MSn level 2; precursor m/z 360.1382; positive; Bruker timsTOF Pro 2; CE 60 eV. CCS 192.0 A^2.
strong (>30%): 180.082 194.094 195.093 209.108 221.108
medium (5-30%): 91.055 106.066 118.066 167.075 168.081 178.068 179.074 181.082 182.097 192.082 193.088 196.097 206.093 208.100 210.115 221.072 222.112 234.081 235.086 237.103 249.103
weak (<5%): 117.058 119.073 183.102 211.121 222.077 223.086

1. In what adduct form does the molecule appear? [M+H]+
2. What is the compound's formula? C18H21N3O3S
3. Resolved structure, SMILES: CC(NS(C)(=O)=O)C(=O)Nc1ccc(N2CCc3ccccc32)cc1
